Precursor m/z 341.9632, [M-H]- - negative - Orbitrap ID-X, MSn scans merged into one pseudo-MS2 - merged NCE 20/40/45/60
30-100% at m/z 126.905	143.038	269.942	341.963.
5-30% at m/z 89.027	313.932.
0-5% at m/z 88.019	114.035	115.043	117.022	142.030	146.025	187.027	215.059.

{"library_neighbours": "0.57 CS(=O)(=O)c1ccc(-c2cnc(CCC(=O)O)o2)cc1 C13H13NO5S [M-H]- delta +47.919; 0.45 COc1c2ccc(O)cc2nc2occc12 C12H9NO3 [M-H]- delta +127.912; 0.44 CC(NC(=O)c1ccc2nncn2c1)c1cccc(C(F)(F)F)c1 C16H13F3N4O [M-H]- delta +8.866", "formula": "C12H10INO3", "diagnostic_ions": "126.905 = iodide", "smiles": "CCOC(=O)c1c[nH]c2c(I)cccc2c1=O"}
